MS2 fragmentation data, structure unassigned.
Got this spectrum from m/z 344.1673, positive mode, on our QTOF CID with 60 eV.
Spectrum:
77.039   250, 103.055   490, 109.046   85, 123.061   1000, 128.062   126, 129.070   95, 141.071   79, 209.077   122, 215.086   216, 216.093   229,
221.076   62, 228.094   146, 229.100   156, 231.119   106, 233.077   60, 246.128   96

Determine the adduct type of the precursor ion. [M+H]+
So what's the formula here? C20H22FNO3
Q: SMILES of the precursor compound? COCc1cc(CNC(=O)C2(O)CCc3ccccc3C2)ccc1F
